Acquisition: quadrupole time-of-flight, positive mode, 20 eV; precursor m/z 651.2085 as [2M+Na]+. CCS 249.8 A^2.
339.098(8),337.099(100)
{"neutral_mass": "314.1089", "formula": "C17H18N2O2S", "rdbe": "10"}
